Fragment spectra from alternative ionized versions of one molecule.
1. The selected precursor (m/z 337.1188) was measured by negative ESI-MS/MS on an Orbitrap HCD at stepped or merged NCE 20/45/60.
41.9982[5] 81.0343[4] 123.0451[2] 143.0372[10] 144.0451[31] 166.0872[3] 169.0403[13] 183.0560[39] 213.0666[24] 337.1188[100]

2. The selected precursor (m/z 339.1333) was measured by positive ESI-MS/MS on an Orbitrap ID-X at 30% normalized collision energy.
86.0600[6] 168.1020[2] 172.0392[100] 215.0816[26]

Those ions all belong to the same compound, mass 338.1261 from 337.1188 as [M-H]-, 338.1260 from 339.1333 as [M+H]+.
FORMULA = C19H18N2O4
FRAGMENTS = from the [M-H]- precursor, 213.0666 C12H9N2O2-, 183.0560 C11H7N2O-, 169.0403 C10H5N2O-, 144.0451 C9H6NO-, 143.0372 C9H5NO-
SMILES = C1CN(C(=O)c2c[nH]c(=O)c3ccccc23)C(c2ccc(C)o2)CO1
